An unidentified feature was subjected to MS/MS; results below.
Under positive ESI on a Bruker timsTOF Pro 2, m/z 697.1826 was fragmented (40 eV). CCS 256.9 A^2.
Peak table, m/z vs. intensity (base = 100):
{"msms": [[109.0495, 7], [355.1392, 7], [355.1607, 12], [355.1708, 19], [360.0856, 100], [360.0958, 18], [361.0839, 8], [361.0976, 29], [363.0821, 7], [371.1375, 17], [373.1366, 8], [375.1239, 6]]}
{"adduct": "[2M+Na]+", "neutral_mass": "337.0984", "formula": "C16H19NO5S", "groups": "phenol; aniline nitrogen; sulfonamide; benzene ring", "smiles": "c1(S(=O)(=O)Nc2cccc(O)c2)cc(OCC)ccc1OCC"}
